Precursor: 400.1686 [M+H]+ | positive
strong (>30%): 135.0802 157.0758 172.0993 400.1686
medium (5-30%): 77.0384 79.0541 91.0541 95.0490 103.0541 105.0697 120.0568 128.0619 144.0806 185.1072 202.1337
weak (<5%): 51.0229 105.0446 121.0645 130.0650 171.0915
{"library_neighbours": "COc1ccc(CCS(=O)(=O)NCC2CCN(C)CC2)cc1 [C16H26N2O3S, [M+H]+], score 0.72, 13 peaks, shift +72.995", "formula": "C21H25N3O3S", "fragments": "172.0993 C11H12N2+, 157.0758 C10H9N2+, 135.0802 C9H11O+, 105.0697 C8H9+, 103.0541 C8H7+, 95.0490 C6H7O+, 91.0541 C7H7+, 79.0541 C6H7+", "diagnostic_ions": "91.0541 = benzyl/tropylium, 77.0384 = phenyl", "smiles": "COc1ccc(CCS(=O)(=O)NCCc2ccc(-c3ccnn3C)cc2)cc1", "instrument": "Orbitrap ID-X, MSn scans merged into one pseudo-MS2", "collision_energy": "merged NCE 20/40/45/60"}
